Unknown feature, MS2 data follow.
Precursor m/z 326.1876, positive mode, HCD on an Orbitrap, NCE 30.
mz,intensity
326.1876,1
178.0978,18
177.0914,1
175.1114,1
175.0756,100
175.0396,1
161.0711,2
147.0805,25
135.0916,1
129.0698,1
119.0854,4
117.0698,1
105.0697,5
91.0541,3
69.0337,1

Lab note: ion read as [M+H]+, so M = 326.1876 - 1.0073 = 325.1803 Da.
Q: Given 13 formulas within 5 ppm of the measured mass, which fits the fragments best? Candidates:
C16H24FN3O3 +0.5 ppm, 100%
C11H28ClN7S -3.7 ppm, 91%
C19H23N3O2 +4.0 ppm, 100%
Candidate C19H23N3O2 preferred (+4.0 ppm, RDBE 10); candidates such as C16H24FN3O3 achieve the same coverage only with more heteroatom kinds.
With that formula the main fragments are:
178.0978 C9H12N3O+, loss of C10H12O
175.0756 C11H11O2+, loss of C8H13N3
147.0805 C10H11O+, loss of C9H13N3O
119.0854 C9H11+, loss of C10H13N3O2
105.0697 C8H9+, loss of C11H15N3O2
91.0541 C7H7+, loss of C12H17N3O2
So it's C1CC(c2ccn[nH]2)CN(C(=O)c2cc(C3CC3)oc2C2CC2)C1, which fits C19H23N3O2.
